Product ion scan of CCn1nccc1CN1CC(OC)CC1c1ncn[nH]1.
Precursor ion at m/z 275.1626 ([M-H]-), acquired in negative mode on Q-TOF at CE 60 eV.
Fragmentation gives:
81.0326   100
91.0301   7 = C5H3N2-
93.0201   43 = C3HN4-
94.0404   67 = C4H4N3-
95.0334   6
108.0554   7 = C5H6N3-
117.0466   10 = C7H5N2-
118.0413   35 = C6H4N3-
119.0357   10
120.0561   56 = C6H6N3-
122.0346   22 = C5H4N3O-
131.0476   7
133.0516   58 = C6H5N4-
135.0668   6 = C6H7N4-
145.0517   11 = C7H5N4-
160.0632   7 = C7H6N5-
Collision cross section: 175.3
